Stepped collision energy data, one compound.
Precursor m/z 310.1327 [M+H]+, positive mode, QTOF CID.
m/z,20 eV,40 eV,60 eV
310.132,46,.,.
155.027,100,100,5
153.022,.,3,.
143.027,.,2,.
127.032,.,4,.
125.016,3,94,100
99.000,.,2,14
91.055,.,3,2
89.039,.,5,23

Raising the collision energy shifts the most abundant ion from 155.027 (C8H8ClO+) to 125.016 (C7H6Cl+).
Fragments: 155.027 C8H8ClO+, 125.016 C7H6Cl+, 99.000 C5H4Cl+, 89.039 C7H5+
Formula: C15H20ClN3O2
Smiles: COc1cc(Cl)ccc1CN1CCC2C(C1)NC(=O)N2C
